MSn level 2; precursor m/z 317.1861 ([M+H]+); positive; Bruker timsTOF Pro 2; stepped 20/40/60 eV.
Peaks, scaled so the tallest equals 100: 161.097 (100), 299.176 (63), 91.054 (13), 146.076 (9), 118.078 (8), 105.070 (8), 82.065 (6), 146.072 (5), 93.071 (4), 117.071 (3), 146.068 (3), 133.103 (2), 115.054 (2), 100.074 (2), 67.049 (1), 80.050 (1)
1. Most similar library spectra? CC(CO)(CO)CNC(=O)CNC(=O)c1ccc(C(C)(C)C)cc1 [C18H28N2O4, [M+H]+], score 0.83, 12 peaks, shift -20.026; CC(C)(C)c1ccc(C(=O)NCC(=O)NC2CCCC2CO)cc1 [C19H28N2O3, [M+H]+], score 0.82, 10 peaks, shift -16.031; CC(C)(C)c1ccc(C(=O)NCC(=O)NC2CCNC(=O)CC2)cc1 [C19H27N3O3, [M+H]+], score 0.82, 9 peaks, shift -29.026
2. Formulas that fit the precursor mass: C18H24N2O3 (+0.4 ppm), C15H28ClF3O (+2.4 ppm), C12H26F2N2O5 (-6.8 ppm); 24 CHNOPSFCl formulas within 10 ppm
3. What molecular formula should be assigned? C18H24N2O3
4. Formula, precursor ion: C18H25N2O3+
5. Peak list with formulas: 299.176 C18H23N2O2+, 161.097 C11H13O+, 146.072 C10H10O+, 118.078 C9H10+, 82.065 C5H8N+
6. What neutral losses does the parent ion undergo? H2O (water) to 299.176
7. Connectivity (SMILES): C#CCC(CO)NC(=O)CNC(=O)c1ccc(C(C)(C)C)cc1
